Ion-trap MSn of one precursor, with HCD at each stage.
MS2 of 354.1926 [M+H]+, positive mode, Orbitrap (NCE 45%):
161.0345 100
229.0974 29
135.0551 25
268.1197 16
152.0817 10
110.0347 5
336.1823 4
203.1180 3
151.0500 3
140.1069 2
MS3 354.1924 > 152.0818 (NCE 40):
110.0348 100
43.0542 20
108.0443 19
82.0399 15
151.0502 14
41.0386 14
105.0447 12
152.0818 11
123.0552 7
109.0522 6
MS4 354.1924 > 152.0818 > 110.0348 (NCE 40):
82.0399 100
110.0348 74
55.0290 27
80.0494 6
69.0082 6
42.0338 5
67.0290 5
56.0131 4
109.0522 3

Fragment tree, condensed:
C19H24N5O2+ -(C12H14N2O)-> C7H10N3O+ -(C3H6)-> C4H4N3O+
1. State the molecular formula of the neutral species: C19H23N5O2
2. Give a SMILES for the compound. CC(C)c1cc(NC(=O)c2ccc3c(c2)[nH]c(=O)n3C2CCCC2)n[nH]1
